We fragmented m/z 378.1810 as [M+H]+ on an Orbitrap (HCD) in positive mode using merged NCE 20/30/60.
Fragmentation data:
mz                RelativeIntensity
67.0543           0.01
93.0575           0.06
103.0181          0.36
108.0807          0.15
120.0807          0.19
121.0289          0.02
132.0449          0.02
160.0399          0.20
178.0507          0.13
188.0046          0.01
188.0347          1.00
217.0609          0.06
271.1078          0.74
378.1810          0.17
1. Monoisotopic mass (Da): 377.1739
2. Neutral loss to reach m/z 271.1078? C7H9N
3. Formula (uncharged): C22H23N3O3
4. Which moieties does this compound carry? amide, imide, aniline nitrogen, benzene ring, piperidine
5. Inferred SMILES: CN1C(=O)c2ccc(C(=O)N3CCC(N(C)c4ccccc4)CC3)cc2C1=O
